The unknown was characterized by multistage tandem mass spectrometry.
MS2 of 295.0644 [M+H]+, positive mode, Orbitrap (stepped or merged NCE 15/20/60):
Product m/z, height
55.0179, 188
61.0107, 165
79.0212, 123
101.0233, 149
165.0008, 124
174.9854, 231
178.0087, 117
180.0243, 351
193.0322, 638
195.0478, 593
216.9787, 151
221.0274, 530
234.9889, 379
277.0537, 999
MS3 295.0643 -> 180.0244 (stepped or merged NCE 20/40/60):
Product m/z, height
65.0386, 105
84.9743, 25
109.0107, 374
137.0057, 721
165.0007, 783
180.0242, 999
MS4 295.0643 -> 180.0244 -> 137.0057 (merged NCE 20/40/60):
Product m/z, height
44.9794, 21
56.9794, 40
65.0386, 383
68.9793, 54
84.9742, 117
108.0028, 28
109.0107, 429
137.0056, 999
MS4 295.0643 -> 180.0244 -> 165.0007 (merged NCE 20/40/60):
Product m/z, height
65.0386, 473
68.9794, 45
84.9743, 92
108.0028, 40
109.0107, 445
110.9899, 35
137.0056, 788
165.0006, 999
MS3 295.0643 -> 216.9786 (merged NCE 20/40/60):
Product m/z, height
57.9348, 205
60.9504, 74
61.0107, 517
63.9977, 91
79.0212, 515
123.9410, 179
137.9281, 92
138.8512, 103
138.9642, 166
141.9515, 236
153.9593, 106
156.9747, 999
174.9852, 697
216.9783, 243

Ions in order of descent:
C14H15O5S+ -(C5H7O3)-> C9H8O2S+ -(C2H3O)-> C7H5OS+
C14H15O5S+ -(C5H7O3)-> C9H8O2S+ -(CH3)-> C8H5O2S+
{"formula": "C14H14O5S", "smiles": "COc1cc2cc(C(=O)CCC(=O)O)sc2cc1OC", "name": "MSA-2"}
